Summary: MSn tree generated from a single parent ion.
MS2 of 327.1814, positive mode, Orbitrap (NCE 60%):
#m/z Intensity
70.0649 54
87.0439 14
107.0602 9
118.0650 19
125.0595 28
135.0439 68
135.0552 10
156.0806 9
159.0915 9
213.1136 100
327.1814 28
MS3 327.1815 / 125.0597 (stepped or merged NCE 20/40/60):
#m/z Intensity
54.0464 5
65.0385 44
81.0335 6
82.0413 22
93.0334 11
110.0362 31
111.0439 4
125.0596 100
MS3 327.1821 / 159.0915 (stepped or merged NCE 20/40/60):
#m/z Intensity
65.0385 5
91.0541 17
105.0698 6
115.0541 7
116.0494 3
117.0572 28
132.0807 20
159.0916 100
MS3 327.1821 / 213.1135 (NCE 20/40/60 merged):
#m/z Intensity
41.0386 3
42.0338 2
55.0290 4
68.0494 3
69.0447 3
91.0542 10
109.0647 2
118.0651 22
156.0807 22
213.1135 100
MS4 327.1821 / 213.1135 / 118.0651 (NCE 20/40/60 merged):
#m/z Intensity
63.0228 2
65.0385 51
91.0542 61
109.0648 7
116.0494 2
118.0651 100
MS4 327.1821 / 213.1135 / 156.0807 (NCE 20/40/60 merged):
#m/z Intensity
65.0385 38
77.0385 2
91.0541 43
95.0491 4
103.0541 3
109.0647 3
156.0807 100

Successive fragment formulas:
C18H23N4O2+, minus C11H14N4 gives C7H9O2+
C18H23N4O2+, minus C6H10O2 gives C12H13N4+, minus CH3N3 gives C11H10N+
Which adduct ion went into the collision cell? [M+H]+
What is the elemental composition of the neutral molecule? C18H22N4O2
Class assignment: Organoheterocyclic compounds / Azaspirodecane derivatives
Can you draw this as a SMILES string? Cc1cccc(-c2nnc(C)c(N3CCC4(CC3)OCCO4)n2)c1
